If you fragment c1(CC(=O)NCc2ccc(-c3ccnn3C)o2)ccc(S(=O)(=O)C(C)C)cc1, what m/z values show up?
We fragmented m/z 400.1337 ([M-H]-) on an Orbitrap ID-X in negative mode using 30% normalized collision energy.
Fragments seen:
61.9878:114 154.0087:261 176.0822:91 197.0633:999
